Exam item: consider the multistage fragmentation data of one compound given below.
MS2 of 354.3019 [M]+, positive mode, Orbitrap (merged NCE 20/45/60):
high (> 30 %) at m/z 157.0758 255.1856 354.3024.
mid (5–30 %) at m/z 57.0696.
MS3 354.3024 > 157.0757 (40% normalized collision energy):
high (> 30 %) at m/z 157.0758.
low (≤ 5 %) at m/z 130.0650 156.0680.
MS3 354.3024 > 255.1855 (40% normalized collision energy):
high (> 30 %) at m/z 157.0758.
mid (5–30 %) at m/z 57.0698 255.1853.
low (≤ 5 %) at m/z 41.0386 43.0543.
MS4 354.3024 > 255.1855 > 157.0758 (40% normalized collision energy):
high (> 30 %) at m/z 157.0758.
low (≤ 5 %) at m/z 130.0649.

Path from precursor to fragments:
C24H38N2+ -(C14H29)-> C10H9N2+
C24H38N2+ -(C7H15)-> C17H23N2+ -(C7H14)-> C10H9N2+
1. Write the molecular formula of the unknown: C24H38N2+
2. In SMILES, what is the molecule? CCCCCCC[n+]1ccc(-c2cc[n+](CCCCCCC)cc2)cc1
3. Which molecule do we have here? 1,1'-diheptyl-4,4'-bipyridinium
